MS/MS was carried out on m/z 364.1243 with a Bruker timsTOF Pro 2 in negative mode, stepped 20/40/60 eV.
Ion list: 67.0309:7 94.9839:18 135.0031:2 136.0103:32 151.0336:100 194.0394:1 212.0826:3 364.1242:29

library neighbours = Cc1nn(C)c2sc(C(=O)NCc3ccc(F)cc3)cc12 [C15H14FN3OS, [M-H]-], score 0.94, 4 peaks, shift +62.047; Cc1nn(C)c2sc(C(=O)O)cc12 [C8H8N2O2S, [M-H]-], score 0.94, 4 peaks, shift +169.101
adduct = [M-H]-
formula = C19H19N5OS
fragments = 151.0336 C7H7N2S-; 136.0103 C6H4N2S-; 67.0309 C3H3N2-
name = 1,3-dimethyl-N-({2-[(1H-pyrazol-1-yl)methyl]phenyl}methyl)-1H-thieno[2,3-c]pyrazole-5-carboxamide
smiles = Cc1nn(C)c2sc(C(=O)NCc3ccccc3Cn3cccn3)cc12
